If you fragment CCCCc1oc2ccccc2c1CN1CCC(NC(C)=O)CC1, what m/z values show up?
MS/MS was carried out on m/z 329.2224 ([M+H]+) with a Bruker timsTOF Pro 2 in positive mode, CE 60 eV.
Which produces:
No. | m/z (Th) | rel_int
1 | 91.0545 | 10
2 | 115.0546 | 22
3 | 117.0702 | 10
4 | 127.0545 | 8
5 | 131.0498 | 5
6 | 144.0574 | 3
7 | 145.0653 | 100
